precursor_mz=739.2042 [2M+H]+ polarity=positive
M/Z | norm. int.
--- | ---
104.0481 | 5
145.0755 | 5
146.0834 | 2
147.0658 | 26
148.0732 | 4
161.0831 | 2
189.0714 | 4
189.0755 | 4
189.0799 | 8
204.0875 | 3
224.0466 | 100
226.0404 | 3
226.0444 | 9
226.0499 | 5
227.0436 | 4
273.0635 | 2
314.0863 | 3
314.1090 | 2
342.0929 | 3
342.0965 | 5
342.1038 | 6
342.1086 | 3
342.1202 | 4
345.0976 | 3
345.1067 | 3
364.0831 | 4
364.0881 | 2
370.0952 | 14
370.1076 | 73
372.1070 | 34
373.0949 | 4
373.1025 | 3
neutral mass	369.0993
formula	C18H16ClN5O2
smiles	CC(C(=O)N1CCOc2c(Cl)cccc21)n1nnc(-c2ccccc2)n1
instrument	Bruker timsTOF Pro 2
collision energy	40 eV
